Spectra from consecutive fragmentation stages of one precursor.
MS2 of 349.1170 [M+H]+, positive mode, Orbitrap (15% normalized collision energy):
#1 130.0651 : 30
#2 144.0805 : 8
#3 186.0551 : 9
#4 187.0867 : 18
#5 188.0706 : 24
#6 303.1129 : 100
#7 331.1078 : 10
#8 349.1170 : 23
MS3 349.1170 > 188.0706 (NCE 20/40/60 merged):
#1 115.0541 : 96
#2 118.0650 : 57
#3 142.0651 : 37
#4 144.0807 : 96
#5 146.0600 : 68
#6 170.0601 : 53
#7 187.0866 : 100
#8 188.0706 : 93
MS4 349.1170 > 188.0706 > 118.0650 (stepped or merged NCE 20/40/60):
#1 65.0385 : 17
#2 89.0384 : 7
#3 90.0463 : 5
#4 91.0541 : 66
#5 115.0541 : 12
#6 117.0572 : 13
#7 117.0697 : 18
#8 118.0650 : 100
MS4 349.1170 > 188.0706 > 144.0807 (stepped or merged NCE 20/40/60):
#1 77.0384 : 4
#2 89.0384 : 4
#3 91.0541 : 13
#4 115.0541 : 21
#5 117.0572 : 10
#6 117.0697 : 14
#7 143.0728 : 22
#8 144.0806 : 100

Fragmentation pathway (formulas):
C20H17N2O4+ -(C9H7NO2)-> C11H10NO2+ -(C3H2O2)-> C8H8N+
C20H17N2O4+ -(C9H7NO2)-> C11H10NO2+ -(CO2)-> C10H10N+
1. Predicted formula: C20H16N2O4
2. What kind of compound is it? Amino acids, peptides, and analogues
3. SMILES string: O=C(NC(Cc1c[nH]c2ccccc12)C(=O)O)c1cc2ccccc2o1
